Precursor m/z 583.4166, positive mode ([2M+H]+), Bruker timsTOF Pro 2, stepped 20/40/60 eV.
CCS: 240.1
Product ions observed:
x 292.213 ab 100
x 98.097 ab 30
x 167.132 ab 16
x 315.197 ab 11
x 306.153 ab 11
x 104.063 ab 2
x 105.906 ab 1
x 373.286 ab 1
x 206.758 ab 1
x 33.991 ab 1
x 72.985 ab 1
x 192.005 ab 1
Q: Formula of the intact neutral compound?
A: C15H25N5O
Q: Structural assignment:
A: NC1(C(=O)N2CCCC(Cn3cncn3)C2)CCCCC1
